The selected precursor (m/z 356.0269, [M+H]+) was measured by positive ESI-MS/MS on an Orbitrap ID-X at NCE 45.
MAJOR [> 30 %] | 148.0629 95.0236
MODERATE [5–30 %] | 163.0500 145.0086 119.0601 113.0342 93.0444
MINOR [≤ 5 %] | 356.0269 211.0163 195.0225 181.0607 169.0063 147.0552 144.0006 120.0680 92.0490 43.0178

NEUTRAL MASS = 355.0194
CANDIDATE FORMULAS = C14H11ClFN3O3S (+0.7 ppm), C10H14Cl2F3NO5 (-1.4 ppm), C11H12ClF2N3O4S (-2.5 ppm); 68 CHNOPSFCl formulas within 5 ppm
FORMULA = C14H11ClFN3O3S
FRAGMENTS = 147.0552 C8H7N2O+, 119.0601 C7H7N2+
SMILES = Cc1oc(-c2ccn[nH]2)cc1S(=O)(=O)Nc1ccc(F)c(Cl)c1
NAME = N-(3-CHLORO-4-FLUOROPHENYL)-2-METHYL-5-(1H-PYRAZOL-5-YL)FURAN-3-SULFONAMIDE
